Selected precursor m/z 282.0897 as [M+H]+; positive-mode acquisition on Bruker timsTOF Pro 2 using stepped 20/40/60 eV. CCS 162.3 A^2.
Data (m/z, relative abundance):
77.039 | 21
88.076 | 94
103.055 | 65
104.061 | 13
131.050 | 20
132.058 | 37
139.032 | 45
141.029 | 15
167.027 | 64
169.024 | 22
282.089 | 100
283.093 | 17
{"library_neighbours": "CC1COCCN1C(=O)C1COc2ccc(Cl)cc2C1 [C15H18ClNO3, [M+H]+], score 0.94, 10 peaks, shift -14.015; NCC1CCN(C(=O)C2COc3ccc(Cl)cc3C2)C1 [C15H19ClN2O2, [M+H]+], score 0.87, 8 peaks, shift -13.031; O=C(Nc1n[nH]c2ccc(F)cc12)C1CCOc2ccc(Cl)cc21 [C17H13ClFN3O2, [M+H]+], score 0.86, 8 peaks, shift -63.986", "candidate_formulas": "C9H13F2N3O5 (+0.3 ppm), C14H16ClNO3 (+2.0 ppm), C20H11NO (-5.8 ppm), C7H13ClFN7O2 (+7.5 ppm), C9H16FN3O4S (-7.6 ppm); 33 CHNOPSFCl formulas within 10 ppm", "formula": "C14H16ClNO3", "diagnostic_ions": "77.039 = phenyl", "smiles": "O=C(C1COc2ccc(Cl)cc2C1)N1CCOCC1"}
